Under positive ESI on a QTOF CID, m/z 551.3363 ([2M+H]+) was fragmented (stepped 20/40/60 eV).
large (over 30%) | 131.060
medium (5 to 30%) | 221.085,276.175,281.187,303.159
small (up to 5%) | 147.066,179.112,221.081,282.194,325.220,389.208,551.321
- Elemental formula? C15H21N3O2
- What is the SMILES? CCC(CC)(CNCc1cnn2ccccc12)C(=O)O
